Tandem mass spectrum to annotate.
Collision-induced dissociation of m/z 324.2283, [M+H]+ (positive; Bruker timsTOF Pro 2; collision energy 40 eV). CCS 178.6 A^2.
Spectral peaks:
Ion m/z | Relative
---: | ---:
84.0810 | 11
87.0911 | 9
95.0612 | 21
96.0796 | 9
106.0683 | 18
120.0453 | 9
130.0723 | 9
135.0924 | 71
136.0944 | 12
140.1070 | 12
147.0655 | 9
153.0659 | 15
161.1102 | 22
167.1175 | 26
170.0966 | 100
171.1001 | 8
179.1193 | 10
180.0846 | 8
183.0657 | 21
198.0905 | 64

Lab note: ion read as [M+H]+, so M = 324.2283 - 1.0073 = 323.2210 Da.
formula_candidates=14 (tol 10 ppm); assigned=C17H29N3O3; error=+0.4 ppm; rdbe=5
Assign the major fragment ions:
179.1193 C10H15N2O+, loss of C7H15NO2
167.1175 C9H15N2O+, loss of C8H15NO2
140.1070 C8H14NO+, loss of C9H16N2O2
135.0924 C8H11N2+, loss of C9H19NO3
96.0796 C6H10N+, loss of C11H20N2O3
95.0612 C5H7N2+, loss of C12H23NO3
84.0810 C5H10N+, loss of C12H20N2O3
Structure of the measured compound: 3-ethoxy-1-[({[(2R,3S)-2-(1-methyl-1H-pyrazol-4-yl)oxan-3-yl]methyl}amino)methyl]cyclobutan-1-ol, C17H29N3O3, CCOC1CC(O)(CNCC2CCCOC2c2cnn(C)c2)C1.
